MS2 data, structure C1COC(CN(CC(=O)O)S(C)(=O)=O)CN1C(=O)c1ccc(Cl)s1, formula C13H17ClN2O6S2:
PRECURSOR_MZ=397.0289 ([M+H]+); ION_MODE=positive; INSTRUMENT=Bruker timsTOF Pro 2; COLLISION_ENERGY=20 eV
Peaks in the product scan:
98.060 / 47
122.027 / 168
144.952 / 567
207.081 / 976
351.029 / 76
353.018 / 20
397.030 / 999
CCS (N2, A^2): 181.2
